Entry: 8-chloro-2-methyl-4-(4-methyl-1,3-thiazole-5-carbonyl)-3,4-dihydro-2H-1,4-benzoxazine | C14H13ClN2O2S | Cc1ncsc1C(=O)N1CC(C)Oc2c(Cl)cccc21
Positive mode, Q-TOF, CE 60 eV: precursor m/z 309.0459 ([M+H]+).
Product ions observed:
>30%: [70.995,99.000 [C5H4Cl+],99.014 [C4H5NS+],126.001 [C5H4NOS+],126.995 [C6H4ClO+],154.006 [C7H5ClNO+]]
5-30%: [98.006 [C4H4NS+],114.011 [C5H5ClN+],142.006 [C6H5ClNO+],146.061 [C9H8NO+],167.014,170.001 [C7H5ClNO2+]]
Ion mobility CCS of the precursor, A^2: 167.6
